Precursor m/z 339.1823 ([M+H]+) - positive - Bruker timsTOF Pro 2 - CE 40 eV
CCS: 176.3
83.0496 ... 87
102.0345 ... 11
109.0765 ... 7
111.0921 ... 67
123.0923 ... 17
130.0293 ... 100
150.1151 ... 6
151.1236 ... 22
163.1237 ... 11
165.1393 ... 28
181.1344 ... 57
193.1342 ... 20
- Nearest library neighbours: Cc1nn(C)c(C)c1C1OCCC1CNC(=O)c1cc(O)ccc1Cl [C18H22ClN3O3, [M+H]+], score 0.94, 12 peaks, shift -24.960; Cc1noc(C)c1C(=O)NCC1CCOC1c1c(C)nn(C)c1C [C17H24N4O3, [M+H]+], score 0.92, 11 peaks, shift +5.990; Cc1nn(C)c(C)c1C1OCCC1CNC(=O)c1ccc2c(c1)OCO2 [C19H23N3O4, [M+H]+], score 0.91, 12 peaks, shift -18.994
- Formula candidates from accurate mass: C10H24FN8O2P (+1.9 ppm), C19H22N4O2 (+2.2 ppm), C11H23F5N4O2 (+2.7 ppm), C13H24F2N4O4 (-4.5 ppm); 38 CHNOPSFCl formulas within 10 ppm
- What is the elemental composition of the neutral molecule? C19H22N4O2
- Annotate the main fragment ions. 193.1342 C11H17N2O+; 181.1344 C10H17N2O+; 165.1393 C10H17N2+; 151.1236 C9H15N2+; 130.0293 C8H4NO+; 123.0923 C7H11N2+; 111.0921 C6H11N2+; 83.0496 C5H7O+
- In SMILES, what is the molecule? Cc1nn(C)c(C)c1C1OCCC1CNC(=O)c1cccc(C#N)c1
